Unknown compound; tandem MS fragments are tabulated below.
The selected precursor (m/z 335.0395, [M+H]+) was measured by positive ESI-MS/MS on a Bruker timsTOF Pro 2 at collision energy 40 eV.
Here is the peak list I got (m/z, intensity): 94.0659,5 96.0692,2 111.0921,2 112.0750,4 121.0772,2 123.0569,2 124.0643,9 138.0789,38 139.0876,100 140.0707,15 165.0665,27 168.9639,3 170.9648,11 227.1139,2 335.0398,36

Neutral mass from [M+H]+: 335.0395 - 1.0073 = 334.0322 Da.
Allowing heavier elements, C15H15BrN2O2 fits at +1.6 ppm (RDBE 9).
What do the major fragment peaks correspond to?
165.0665 C8H9N2O2+, loss of C7H7Br
139.0876 C7H11N2O+, loss of C8H5BrO
138.0789 C7H10N2O+, loss of C8H6BrO
124.0643 C6H8N2O+, loss of C9H8BrO
94.0659 C6H8N+, loss of C9H8BrNO2
Name: 2-(2-bromophenyl)-N-(1,4-dimethyl-6-oxo-1,6-dihydropyridin-3-yl)acetamide; Formula: C15H15BrN2O2; SMILES: c1c(C)c(NC(=O)Cc2ccccc2Br)cn(C)c1=O
